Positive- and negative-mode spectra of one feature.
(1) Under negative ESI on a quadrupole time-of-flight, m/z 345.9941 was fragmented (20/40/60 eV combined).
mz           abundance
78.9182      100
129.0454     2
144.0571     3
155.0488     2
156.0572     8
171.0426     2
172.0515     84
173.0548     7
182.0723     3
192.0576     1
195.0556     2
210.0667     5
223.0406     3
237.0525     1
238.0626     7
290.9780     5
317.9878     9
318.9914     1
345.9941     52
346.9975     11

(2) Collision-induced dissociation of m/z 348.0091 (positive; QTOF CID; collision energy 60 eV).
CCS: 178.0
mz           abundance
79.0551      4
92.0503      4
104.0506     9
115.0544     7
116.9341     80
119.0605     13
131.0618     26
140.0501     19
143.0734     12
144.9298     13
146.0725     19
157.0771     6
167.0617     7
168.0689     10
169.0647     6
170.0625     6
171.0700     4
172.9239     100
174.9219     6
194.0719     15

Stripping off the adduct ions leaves 347.0014 from 345.9941 as [M-H]-, 347.0018 from 348.0091 as [M+H]+.
formula	C13H10BrN5O2
fragments	from the [M-H]- precursor, 78.9182 Br-
smiles	Cc1ccc(-n2cnnn2)cc1NC(=O)c1ccc(Br)o1
